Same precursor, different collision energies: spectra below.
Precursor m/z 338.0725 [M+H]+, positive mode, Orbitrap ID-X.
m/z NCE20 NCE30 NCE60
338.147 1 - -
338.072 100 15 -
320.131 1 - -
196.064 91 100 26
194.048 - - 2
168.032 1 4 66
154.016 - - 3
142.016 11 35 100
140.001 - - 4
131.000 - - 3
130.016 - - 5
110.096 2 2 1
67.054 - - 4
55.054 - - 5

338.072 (C15H17ClN3O2S+) is most intense at low collision energy but is overtaken by 142.016 (C5H5ClN3+) at high collision energy.
1. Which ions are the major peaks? 196.064 C9H11ClN3+; 168.032 C7H7ClN3+; 142.016 C5H5ClN3+
2. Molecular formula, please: C15H16ClN3O2S
3. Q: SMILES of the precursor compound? O=S(=O)(c1ccccc1)C1CCN(c2ncc(Cl)cn2)CC1
